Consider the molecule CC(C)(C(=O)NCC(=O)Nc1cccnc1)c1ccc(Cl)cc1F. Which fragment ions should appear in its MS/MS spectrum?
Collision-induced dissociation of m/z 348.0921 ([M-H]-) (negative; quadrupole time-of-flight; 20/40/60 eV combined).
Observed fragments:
m_z = [93.045, 157.052, 160.052, 172.074, 176.027, 179.014, 194.038, 206.038, 208.053, 234.032, 328.087];
rel_int = [9, 15, 28, 5, 4, 10, 22, 5, 30, 13, 100];
assignment = ["C5H5N2-", "", "C8H6N3O-", "", "", "", "C10H9ClNO-", "C11H9ClNO-", "C11H11ClNO-", "C12H9ClNO2-", "C17H15ClN3O2-"]
Collision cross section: 184.9
